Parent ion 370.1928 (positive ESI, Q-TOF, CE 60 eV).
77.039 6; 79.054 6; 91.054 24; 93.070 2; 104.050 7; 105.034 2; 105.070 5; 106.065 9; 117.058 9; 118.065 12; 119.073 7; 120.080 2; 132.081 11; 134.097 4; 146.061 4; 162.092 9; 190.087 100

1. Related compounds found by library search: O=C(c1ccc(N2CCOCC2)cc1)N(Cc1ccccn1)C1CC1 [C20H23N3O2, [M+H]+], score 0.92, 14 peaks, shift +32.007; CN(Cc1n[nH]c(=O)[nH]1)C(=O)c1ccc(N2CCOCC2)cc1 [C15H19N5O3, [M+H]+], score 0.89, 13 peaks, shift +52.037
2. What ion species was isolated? [M+H]+
3. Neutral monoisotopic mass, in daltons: 369.1853
4. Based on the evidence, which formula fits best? C21H24FN3O2
5. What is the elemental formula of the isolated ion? C21H25FN3O2+
6. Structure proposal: O=C(c1ccc(N2CCOCC2)cc1)N1CCN(c2ccccc2F)CC1
7. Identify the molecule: 4-{4-[4-(2-fluorophenyl)piperazine-1-carbonyl]phenyl}morpholine
